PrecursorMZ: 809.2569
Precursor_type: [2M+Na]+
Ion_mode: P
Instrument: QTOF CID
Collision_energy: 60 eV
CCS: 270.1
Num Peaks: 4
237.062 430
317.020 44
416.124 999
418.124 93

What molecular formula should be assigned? C16H22F3N3O3S. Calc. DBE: 6.
